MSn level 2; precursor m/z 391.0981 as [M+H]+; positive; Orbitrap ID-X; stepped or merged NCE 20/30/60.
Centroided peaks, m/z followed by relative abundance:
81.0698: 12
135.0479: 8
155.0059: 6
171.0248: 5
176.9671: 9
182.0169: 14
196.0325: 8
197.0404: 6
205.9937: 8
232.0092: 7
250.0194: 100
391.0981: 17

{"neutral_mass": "390.0913", "formula": "C17H21Cl2FN2O3", "groups": "alcohol; urea; benzene ring; morpholine; aryl fluoride; aryl chloride", "smiles": "O=C(NC1CCC(O)CC1)N1CCOC(c2cc(F)c(Cl)cc2Cl)C1"}
